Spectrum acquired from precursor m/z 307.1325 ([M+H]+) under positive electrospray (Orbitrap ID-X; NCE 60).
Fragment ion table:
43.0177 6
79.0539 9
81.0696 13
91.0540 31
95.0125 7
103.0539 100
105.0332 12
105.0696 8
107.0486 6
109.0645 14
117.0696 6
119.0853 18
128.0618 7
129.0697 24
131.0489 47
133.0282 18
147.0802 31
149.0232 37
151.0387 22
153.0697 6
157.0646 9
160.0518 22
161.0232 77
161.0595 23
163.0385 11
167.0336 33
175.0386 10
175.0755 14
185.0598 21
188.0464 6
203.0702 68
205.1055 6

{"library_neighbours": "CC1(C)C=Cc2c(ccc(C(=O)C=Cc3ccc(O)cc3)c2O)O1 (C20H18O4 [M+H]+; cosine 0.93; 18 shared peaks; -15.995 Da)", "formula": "C20H18O3", "class": "Chalcones and dihydrochalcones", "name": "lonchocarpin", "smiles": "CC1(C)C=Cc2c(ccc(C(=O)C=Cc3ccccc3)c2O)O1", "main_family": "Fabaceae"}
